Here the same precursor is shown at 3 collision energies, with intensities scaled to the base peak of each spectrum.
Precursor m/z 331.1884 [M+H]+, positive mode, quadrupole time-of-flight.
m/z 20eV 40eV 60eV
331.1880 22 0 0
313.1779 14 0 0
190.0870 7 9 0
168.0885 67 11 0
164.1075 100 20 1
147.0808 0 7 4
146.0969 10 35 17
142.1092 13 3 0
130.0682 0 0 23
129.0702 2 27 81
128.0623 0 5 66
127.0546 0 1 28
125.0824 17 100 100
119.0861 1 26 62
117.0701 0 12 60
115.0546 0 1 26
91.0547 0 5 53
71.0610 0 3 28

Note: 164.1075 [C10H14NO+] is the top peak at low CE, replaced by 125.0824 [C5H9N4+] once the energy is high.
{"formula": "C16H22N6O2", "smiles": "CN(C)c1nnc(CNC(=O)N2CCc3ccccc3C2CO)[nH]1"}
